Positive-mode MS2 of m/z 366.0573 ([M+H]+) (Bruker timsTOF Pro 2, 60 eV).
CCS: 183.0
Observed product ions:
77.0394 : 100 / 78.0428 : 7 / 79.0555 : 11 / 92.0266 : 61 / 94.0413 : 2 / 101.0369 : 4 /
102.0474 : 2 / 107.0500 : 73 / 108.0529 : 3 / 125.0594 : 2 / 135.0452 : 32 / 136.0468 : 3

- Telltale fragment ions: 135.0452 = methylenedioxybenzyl or methoxybenzoyl, 77.0394 = phenyl
- Candidate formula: C17H16ClNO4S
- DBE: 10
- Groups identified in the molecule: amide, methoxy, benzene ring, aryl chloride
- SMILES: Clc1ccc2c(c1)C(N(C)C(=O)c1cccc(OC)c1)CS2(=O)=O
